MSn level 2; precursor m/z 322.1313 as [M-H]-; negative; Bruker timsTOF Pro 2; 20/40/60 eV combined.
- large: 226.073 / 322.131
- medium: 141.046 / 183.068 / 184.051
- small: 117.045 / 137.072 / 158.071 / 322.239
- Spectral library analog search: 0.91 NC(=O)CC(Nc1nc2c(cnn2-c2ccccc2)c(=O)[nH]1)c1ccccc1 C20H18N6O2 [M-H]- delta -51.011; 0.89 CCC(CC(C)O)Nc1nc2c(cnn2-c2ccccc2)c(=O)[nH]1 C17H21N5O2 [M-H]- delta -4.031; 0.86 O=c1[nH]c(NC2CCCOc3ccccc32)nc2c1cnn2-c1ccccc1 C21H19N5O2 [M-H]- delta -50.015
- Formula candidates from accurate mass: C17H17N5O2 (+1.1 ppm), C11H23Cl2N7 (-1.9 ppm), C12H17F4N5O (+5.1 ppm), C8H20F3N5O5 (-9.5 ppm); 34 CHNOPSFCl formulas within 10 ppm
- State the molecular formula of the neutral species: C17H17N5O2
- What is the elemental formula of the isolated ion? C17H16N5O2-
- In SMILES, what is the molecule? O=c1[nH]c(NC2C=CC(CO)C2)nc2c1cnn2-c1ccccc1
